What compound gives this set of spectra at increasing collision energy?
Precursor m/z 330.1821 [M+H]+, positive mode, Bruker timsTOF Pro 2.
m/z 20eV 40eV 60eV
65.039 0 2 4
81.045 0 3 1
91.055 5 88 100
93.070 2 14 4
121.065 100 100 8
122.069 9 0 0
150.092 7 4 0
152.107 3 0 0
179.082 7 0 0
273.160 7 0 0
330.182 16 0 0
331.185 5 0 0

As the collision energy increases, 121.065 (C8H9O+) gives way to 91.055 (C7H7+) as the dominant ion.
Fragments	121.065 C8H9O+, 93.070 C7H9+, 91.055 C7H7+
Formula	C18H23N3O3
Smiles	COc1ccccc1CN(C)C(=O)C1CCCOC1c1cn[nH]c1
